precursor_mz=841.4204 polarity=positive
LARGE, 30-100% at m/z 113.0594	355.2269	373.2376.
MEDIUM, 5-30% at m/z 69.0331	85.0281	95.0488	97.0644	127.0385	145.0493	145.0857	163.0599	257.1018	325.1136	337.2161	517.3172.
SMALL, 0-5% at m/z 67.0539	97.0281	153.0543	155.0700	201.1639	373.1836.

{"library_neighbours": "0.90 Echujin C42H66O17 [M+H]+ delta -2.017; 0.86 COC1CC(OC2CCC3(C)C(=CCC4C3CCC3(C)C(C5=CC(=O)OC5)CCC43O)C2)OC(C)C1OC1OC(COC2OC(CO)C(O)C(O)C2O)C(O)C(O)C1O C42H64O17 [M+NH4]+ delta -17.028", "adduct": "[M+H]+", "neutral_mass": "840.4144", "formula": "C42H64O17", "class": "Organooxygen compounds / Carbohydrates and carbohydrate conjugates", "np_class": "Terpenoids > Steroids > Cardenolides", "smiles": "COC1CC(OC2CCC3(C)C(CCC45CCC(C6=CC(=O)OC6)C(C)(CCC43)C5=O)C2)OC(C)C1OC1OC(COC2OC(CO)C(O)C(O)C2O)C(O)C(O)C1O", "instrument": "Orbitrap ID-X", "collision_energy": "NCE 20/30/60 merged"}
